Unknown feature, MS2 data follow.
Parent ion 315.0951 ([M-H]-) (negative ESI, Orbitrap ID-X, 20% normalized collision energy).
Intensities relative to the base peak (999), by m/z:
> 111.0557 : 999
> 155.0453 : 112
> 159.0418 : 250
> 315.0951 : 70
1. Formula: C14H15F3N2O3
2. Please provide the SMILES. c1ccc(CN2CCNC(=O)C2CC(=O)O)c(C(F)(F)F)c1
3. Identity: {3-oxo-1-[2-(trifluoromethyl)benzyl]piperazin-2-yl}acetic acid
